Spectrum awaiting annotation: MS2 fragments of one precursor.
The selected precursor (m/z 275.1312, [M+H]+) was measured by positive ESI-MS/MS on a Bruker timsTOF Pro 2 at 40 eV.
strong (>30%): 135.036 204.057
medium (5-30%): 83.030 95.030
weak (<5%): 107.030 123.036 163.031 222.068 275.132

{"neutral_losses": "C4H9N (pyrrolidine) to 204.057", "formula": "C14H15FN4O", "smiles": "C(=O)(c1nc(C)n(-c2ccc(F)cc2)n1)N1CCCC1", "name": "1-(4-fluorophenyl)-5-methyl-3-(pyrrolidine-1-carbonyl)-1H-1,2,4-triazole"}
